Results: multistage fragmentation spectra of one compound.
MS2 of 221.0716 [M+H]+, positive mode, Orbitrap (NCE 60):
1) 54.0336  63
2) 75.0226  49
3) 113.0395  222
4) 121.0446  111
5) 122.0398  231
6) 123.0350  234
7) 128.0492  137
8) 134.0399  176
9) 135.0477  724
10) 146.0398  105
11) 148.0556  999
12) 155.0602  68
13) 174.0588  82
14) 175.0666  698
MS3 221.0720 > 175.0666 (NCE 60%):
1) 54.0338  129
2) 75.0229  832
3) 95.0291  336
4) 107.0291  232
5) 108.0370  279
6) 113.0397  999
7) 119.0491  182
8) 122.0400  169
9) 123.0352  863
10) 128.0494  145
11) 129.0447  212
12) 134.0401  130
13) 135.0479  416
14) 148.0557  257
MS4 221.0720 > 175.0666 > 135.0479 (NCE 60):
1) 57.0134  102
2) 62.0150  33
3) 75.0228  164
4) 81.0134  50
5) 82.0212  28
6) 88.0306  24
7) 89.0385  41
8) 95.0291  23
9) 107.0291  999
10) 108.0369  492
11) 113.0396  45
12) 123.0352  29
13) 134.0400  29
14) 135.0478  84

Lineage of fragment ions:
C11H10FN2O2+ -(CH2O2)-> C10H8FN2+ -(C2H2N)-> C8H6FN+
So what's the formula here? C11H9FN2O2. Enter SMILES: O=C(O)Cc1ccn(-c2ccc(F)cc2)n1.
